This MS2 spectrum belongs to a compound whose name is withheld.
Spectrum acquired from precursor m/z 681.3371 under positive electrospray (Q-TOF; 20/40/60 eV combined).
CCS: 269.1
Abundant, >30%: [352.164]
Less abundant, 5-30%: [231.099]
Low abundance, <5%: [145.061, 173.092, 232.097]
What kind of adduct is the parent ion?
[2M+Na]+
Formula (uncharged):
C18H23N3O3
Which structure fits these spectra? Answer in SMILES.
COC(=O)C1CCc2nnc(COc3cc(C)ccc3C)n2CC1
